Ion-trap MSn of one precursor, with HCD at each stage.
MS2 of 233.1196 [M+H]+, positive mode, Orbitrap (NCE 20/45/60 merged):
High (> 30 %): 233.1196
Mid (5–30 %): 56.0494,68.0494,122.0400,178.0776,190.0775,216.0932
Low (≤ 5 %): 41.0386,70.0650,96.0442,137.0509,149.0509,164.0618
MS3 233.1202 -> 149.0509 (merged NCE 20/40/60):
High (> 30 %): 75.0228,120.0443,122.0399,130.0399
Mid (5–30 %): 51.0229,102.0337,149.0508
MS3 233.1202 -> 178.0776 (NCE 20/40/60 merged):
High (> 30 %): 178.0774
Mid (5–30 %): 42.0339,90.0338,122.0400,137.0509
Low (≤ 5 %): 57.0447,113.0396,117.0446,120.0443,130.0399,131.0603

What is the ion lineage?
C12H14FN4+ -(C3H5N)-> C9H9FN3+
{"formula": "C12H13FN4", "smiles": "NC1CCc2nnc(-c3ccccc3F)n2C1"}
